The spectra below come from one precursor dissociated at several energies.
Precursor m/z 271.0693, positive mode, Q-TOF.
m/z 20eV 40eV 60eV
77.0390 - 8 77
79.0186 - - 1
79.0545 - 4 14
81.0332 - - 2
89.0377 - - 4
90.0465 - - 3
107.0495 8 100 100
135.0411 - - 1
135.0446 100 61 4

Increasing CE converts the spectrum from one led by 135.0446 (C8H7O2+) to one led by 107.0495 (C7H7O+).
Adduct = [M+H]+
Formula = C12H9F3N2O2
Name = 4-{[3-(trifluoromethyl)-1H-pyrazol-1-yl]methyl}benzoic acid
Smiles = O=C(O)c1ccc(Cn2ccc(C(F)(F)F)n2)cc1
